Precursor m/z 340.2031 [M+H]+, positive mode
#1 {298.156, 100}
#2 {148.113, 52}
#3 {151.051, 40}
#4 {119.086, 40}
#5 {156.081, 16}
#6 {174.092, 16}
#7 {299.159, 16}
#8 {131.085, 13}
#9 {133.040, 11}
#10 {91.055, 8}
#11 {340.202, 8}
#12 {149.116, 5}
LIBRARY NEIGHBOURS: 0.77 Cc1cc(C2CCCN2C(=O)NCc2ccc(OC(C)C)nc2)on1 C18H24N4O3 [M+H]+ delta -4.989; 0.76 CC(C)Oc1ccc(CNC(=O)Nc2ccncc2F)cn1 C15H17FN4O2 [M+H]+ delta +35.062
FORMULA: C20H25N3O2
FRAGMENTS: 298.156 C17H20N3O2+, 156.081 C11H10N+, 151.051 C7H7N2O2+, 148.113 C10H14N+, 119.086 C9H11+
DIAGNOSTIC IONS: 91.055 = benzyl/tropylium
SMILES: Cc1ccc2c(c1)CCN(C(=O)NCc1ccnc(OC(C)C)c1)C2
NAME: 6-methyl-N-{[2-(propan-2-yloxy)pyridin-4-yl]methyl}-1,2,3,4-tetrahydroisoquinoline-2-carboxamide
INSTRUMENT: Bruker timsTOF Pro 2
COLLISION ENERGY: 20/40/60 eV combined
CCS: 186.2
